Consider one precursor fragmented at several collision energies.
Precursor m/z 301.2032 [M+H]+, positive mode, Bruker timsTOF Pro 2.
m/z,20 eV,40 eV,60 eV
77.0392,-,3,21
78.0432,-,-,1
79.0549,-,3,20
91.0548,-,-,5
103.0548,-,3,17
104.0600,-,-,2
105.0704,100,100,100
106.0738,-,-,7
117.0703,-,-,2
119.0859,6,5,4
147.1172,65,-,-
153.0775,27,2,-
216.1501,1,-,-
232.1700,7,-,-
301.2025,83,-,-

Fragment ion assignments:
153.0775 C6H9N4O+; 147.1172 C11H15+; 105.0704 C8H9+; 103.0548 C8H7+; 79.0549 C6H7+; 77.0392 C6H5+
Composition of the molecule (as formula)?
C17H24N4O
Proposed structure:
CC(C)Cc1ccccc1CN1CCOCC1c1nc[nH]n1
